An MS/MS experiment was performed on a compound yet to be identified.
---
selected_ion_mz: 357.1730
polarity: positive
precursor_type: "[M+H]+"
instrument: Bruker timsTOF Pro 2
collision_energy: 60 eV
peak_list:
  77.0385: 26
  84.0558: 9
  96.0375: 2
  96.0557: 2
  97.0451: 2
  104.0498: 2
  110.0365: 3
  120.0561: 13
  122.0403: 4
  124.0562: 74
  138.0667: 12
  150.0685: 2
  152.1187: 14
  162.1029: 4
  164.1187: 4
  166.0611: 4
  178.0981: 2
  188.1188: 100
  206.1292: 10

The [M+H]+ assignment implies a neutral mass of 357.1730 - 1.0073 = 356.1657 Da.
Of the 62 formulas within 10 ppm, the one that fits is C19H21FN4O2 (+2.4 ppm, RDBE 11).
Fragments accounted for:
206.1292 C11H16N3O+, loss of C8H6FNO
188.1188 C11H14N3+, loss of C8H8FNO2
162.1029 C9H12N3+, loss of C10H10FNO2
152.1187 C8H14N3+, loss of C11H8FNO2
138.0667 C6H8N3O+, loss of C13H14FNO
124.0562 C7H7FN+, loss of C12H15N3O2
120.0561 C6H6N3+, loss of C13H16FNO2
84.0558 C3H6N3+, loss of C16H16FNO2
77.0385 C6H5+, loss of C13H17FN4O2; phenyl
Product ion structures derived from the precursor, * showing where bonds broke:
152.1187 *Nc1cc(C2CCCC2)[nH]n1
124.0562 *CN(*)c1ccccc1F
84.0558 *Nc1cc(*)[nH]n1
77.0385 *c1ccccc1*
Conclusion: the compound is O=C(Nc1cc(C2CCCC2)[nH]n1)C1CC(=O)N(c2ccccc2F)C1, formula C19H21FN4O2.
